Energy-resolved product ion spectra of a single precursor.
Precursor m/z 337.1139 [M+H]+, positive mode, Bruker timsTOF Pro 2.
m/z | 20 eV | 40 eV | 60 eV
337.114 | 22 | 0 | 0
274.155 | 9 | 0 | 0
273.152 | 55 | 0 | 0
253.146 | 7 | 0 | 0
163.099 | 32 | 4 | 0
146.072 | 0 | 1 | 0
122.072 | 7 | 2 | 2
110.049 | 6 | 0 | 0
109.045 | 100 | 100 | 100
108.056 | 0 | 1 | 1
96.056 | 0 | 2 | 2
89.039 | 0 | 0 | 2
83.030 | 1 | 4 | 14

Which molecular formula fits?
C15H17FN4O2S
Inferred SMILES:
n1cccnc1N1CCN(S(=O)(=O)Cc2ccc(F)cc2)CC1
